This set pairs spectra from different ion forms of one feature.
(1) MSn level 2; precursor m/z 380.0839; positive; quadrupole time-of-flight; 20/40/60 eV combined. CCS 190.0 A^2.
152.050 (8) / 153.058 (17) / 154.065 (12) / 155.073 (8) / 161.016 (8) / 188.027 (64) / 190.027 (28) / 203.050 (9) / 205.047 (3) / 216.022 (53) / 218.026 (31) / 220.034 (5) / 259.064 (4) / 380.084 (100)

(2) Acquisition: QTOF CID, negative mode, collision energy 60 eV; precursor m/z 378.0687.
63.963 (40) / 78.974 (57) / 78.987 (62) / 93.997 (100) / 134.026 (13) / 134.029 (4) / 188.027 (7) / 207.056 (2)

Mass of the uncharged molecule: 379.0766 from 380.0839 as [M+H]+, 379.0760 from 378.0687 as [M-H]-.
1. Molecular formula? C17H18ClN3O3S
2. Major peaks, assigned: from the [M+H]+ precursor, 259.064 C14H12ClN2O+, 216.022 C10H6N3OS+, 188.027 C11H7ClN+, 154.065 C11H8N+, 152.050 C11H6N+
3. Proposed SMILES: C1CN(C(=O)c2cncc(-c3ccc(Cl)cc3)c2)CC1NS(C)(=O)=O
